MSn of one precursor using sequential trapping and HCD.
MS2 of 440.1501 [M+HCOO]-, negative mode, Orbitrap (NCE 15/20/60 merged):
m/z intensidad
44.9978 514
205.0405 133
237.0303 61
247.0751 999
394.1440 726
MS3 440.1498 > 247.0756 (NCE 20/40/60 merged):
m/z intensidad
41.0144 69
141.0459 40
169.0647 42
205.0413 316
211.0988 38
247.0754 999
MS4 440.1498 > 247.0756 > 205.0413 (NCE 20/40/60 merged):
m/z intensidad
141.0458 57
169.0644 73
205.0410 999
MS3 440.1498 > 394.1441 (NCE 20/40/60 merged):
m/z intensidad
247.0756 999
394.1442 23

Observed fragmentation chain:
C22H23ClN5O3- -(C10H11NO3)-> C12H12ClN4- -(C2H4N)-> C10H8ClN3-
C22H23ClN5O3- -(CH2O2)-> C21H21ClN5O-
FORMULA: C21H22ClN5O
SMILES: CC(NC(=O)N1CCn2c(Cc3ccccc3Cl)nnc2C1)c1ccccc1
